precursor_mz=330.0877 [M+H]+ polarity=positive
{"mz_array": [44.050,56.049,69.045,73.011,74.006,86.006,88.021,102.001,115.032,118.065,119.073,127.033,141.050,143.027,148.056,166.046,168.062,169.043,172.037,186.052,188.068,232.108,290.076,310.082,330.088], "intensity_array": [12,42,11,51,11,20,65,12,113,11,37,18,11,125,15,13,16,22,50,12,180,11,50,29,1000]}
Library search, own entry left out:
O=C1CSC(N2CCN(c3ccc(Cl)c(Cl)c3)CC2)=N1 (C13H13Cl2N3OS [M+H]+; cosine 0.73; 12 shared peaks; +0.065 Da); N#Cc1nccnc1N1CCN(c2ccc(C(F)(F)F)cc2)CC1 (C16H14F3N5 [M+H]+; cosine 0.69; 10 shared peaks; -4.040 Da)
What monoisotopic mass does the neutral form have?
329.0810
Top-ranked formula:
C14H14F3N3OS
Name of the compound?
2-{4-[3-(trifluoromethyl)phenyl]-1-piperazinyl}-1,3-thiazol-4(5H)-one
Structure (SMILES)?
O=C1CSC(N2CCN(c3cccc(C(F)(F)F)c3)CC2)=N1
Which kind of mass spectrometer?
Orbitrap ID-X
Which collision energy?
merged NCE 15/20/45/60
